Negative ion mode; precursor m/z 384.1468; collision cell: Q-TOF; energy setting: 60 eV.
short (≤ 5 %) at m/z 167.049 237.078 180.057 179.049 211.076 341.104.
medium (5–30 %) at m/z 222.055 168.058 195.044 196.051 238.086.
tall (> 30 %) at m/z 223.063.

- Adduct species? [M-H]-
- Molecular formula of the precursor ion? C22H18N5O2-
- Which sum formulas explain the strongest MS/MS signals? 223.063 C12H7N4O-, 196.051 C11H6N3O-
- Peak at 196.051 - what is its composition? C11H6N3O-
- Which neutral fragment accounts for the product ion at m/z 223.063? C10H11NO
- Provide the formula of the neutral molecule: C22H19N5O2
- Unsaturation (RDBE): 16
- Functional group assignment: amide; aniline nitrogen; benzene ring; pyrimidine
- Name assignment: 1-(2,3-dihydro-1H-indol-1-yl)-2-[4-({3-methyl-[1,2]oxazolo[5,4-d]pyrimidin-4-yl}amino)phenyl]ethan-1-one
- Putative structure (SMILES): c1cc(Nc2ncnc3onc(C)c23)ccc1CC(=O)N1CCc2ccccc21
